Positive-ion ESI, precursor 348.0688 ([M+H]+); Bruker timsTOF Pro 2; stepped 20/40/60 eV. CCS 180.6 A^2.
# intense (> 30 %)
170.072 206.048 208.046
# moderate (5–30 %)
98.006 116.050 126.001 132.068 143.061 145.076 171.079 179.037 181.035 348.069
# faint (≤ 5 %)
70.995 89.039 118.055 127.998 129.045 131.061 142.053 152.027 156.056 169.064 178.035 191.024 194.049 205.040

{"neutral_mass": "347.0608", "fragments": "206.048 C10H9ClN3+, 170.072 C10H8N3+, 143.061 C9H7N2+, 132.068 C8H8N2+, 126.001 C5H4NOS+, 98.006 C4H4NS+", "formula": "C15H14ClN5OS", "rdbe": "11", "groups": "amide; pyridine; pyrazole; thiazole; aryl chloride", "smiles": "Cc1ccc(CNC(=O)c2scnc2C)c(-n2cc(Cl)cn2)n1"}
